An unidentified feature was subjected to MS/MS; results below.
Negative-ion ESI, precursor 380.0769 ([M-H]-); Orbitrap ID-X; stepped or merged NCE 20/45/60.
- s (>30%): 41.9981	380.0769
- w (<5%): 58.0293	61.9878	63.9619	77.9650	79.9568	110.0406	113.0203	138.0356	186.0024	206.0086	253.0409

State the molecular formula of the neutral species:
C18H17F2NO4S
Translate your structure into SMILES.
O=C(CC1OCCc2ccccc21)NS(=O)(=O)Cc1cccc(F)c1F
